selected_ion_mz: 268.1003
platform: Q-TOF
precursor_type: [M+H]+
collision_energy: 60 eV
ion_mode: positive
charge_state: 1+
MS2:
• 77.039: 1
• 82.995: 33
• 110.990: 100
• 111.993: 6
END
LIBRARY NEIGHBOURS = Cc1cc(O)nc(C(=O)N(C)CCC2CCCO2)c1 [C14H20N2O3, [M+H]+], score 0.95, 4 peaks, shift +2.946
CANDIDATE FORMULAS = C13H17NO3S (+0.4 ppm), C11H19F2NS2 (+1.2 ppm), C11H14FN5S (-8.9 ppm), C10H19Cl2N3O (+9.4 ppm), C11H16F3NOS (+9.6 ppm); 19 CHNOPSFCl formulas within 10 ppm
FORMULA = C13H17NO3S
FRAGMENTS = 110.990 C5H3OS+; 82.995 C4H3S+
SMILES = O=C(O)CCC1CCCN(C(=O)c2ccsc2)C1
